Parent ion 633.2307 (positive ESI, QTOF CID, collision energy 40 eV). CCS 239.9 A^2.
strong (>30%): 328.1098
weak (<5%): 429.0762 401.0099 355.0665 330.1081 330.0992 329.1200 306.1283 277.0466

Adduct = [2M+Na]+
Formula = C15H19N3O2S
